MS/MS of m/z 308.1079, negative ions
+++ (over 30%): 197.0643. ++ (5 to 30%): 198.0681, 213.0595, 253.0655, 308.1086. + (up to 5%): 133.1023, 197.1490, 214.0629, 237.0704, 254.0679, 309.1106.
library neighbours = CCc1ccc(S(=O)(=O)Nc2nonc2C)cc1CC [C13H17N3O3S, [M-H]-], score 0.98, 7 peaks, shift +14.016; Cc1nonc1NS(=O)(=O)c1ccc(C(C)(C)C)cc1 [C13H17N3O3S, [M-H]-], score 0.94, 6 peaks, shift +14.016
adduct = [M-H]-
candidate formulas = C14H19N3O3S (+1.5 ppm), C16H20ClNO3 (+6.5 ppm), C16H17F2NO3 (-8.0 ppm), C8H19ClF3N5O2 (-8.9 ppm), C10H21ClN5O2P (+9.8 ppm); 38 CHNOPSFCl formulas within 10 ppm
formula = C14H19N3O3S
precursor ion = C14H18N3O3S-
smiles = CCc1nonc1NS(=O)(=O)c1ccc(C(C)(C)C)cc1
instrument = Bruker timsTOF Pro 2
collision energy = 20 eV
ccs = 177.8
